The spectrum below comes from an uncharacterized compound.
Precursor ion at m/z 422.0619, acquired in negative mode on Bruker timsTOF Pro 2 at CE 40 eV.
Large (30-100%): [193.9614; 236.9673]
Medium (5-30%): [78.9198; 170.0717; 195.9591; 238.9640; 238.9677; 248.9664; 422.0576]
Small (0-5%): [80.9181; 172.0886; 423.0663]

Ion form [M-H]-; neutral M computed as 422.0619 + 1.0073 = 423.0692.
Elemental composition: C20H18BrN5O, -0.7 ppm, RDBE 14.
Major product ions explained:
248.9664 C10H6BrN2O-, loss of C10H11N3
236.9673 C9H6BrN2O-, loss of C11H11N3
193.9614 C8H5BrN-, loss of C12H12N4O
172.0886 C10H10N3-, loss of C10H7BrN2O
170.0717 C10H8N3-, loss of C10H9BrN2O
78.9198 Br-, loss of C20H17N5O; bromide
Substructures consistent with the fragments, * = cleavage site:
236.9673 *N(*)C(=O)c1cc2cc(Br)ccc2[nH]1
193.9614 *c1cc2cc(Br)ccc2[nH]1
Candidate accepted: O=C(c1cc2cc(Br)ccc2[nH]1)N1CCCC(c2nnc3ccccn23)C1, C20H18BrN5O.
